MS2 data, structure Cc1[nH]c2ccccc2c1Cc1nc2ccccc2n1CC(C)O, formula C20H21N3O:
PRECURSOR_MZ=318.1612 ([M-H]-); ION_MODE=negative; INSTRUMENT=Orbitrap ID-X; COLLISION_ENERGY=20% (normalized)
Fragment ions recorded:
260.1191 11 C17H14N3-
274.1348 46 C18H16N3-
288.1137 4 C18H14N3O-
318.1612 100 C20H20N3O-
